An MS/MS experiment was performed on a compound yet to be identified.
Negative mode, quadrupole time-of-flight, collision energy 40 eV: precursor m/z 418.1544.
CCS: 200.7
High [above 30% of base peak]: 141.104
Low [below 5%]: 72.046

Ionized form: [M+HCOO]-. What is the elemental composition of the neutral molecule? C20H24ClN3O2. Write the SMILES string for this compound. CNC(=O)C1CCCN(C(=O)NC(C)c2ccc(Cl)c3ccccc23)C1.
